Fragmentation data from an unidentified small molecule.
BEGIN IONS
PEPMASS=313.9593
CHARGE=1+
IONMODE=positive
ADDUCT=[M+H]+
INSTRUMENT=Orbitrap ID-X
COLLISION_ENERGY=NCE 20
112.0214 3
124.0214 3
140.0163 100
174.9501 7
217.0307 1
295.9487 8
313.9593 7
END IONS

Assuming [M+H]+, what neutral mass results? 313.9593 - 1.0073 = 312.9520 Da.
Allowing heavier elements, C10H8BrN3O2S fits at -0.1 ppm (RDBE 8).
Going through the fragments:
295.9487 C10H7BrN3OS+, loss of water (H2O)
174.9501 C4H4BrN2O+, loss of C6H5NOS
140.0163 C6H6NOS+, loss of C4H3BrN2O
124.0214 C6H6NS+, loss of C4H3BrN2O2
Substructure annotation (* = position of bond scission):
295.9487 *CC(C*)(Oc1ncc(Br)cn1)c1nccs1
174.9501 *Oc1ncc(Br)cn1
140.0163 *C1(c2nccs2)COC1
Hence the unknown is Brc1cnc(OC2(c3nccs3)COC2)nc1, corresponding to C10H8BrN3O2S.
